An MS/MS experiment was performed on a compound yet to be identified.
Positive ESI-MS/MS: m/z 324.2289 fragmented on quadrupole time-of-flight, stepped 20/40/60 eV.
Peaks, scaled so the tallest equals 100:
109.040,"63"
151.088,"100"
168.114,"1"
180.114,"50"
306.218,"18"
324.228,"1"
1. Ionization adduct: [M+H]+
2. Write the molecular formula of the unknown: C17H29N3O3
3. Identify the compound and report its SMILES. Cc1cc(C(=O)NCC(C)(C)C2(O)CCOCC2)nn1C(C)C
